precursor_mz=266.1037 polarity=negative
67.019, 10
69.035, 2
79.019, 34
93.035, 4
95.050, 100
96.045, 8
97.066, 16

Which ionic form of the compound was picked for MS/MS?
[M-H]-
Molecular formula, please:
C13H17NO5
Major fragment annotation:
97.066 C6H9O-, 96.045 C5H6NO-, 95.050 C6H7O-, 93.035 C6H5O-, 79.019 C5H3O-, 67.019 C4H3O-
Moieties:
carboxylic acid; amide; alcohol; furan
Proposed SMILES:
C1CCCC(O)(C(=O)NCc2ccoc2C(=O)O)C1
Which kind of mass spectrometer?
Bruker timsTOF Pro 2
CE:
60 eV
Collision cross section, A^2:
162.5
